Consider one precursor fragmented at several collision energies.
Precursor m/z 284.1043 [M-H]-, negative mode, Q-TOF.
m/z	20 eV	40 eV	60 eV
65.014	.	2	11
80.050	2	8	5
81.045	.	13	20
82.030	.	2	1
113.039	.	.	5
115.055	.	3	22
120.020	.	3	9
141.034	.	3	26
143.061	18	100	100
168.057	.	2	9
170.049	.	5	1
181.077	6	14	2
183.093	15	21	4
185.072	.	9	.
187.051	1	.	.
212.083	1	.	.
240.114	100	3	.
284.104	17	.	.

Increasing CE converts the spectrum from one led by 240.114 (C14H14N3O-) to one led by 143.061 (C9H7N2-).
Identify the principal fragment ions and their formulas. 240.114 C14H14N3O-, 143.061 C9H7N2-, 65.014 C3HN2-. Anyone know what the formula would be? C15H15N3O3. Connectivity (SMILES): O=C(O)CN(C(=O)c1cc(-c2ccccc2)[nH]n1)C1CC1.
